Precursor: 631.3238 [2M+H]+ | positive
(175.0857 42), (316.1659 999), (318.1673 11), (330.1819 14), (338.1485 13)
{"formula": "C17H21N3O3", "fragments": "316.1659 C17H22N3O3+; 175.0857 C10H11N2O+", "rdbe": "9", "groups": "amide; primary amine; benzene ring", "smiles": "Cc1ccc(NC(=O)C(N)C2CCOCC2)cc1-c1ncco1", "instrument": "Bruker timsTOF Pro 2", "collision_energy": "20 eV", "ccs": "286.6"}
